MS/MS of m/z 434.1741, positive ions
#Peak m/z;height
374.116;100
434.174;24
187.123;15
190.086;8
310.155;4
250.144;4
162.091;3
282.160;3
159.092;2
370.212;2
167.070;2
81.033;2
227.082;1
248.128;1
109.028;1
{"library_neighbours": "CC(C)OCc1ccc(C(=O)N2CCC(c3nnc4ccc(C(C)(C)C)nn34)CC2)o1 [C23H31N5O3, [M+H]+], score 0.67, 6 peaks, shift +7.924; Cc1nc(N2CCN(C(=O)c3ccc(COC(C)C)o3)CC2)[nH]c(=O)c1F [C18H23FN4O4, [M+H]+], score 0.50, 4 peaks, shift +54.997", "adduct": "[M+H]+", "neutral_mass": "433.1671", "formula": "C21H27N3O5S", "precursor_ion": "C21H28N3O5S+", "groups": "amide, aniline nitrogen, sulfonamide, benzene ring, piperidine, furan", "smiles": "C1CN(C(=O)c2ccc(COC(C)C)o2)CCC1N1c2ccccc2N(C)S1(=O)=O", "instrument": "Orbitrap ID-X", "collision_energy": "15% (normalized)"}
